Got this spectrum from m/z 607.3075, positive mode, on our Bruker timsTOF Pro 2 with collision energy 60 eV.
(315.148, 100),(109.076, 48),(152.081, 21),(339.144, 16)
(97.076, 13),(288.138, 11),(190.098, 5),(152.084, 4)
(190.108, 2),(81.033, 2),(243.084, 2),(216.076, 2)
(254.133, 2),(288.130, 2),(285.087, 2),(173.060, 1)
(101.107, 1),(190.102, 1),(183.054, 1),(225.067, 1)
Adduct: [2M+Na]+
Formula: C16H21FN2O2
Fragments: 315.148 C16H21FN2NaO2+, 109.076 C6H9N2+, 97.076 C5H9N2+
Rdbe: 7
Smiles: CCC(C(=O)N1CCCNC(=O)C1C)c1ccc(F)cc1
Name: 4-[2-(4-fluorophenyl)butanoyl]-3-methyl-1,4-diazepan-2-one
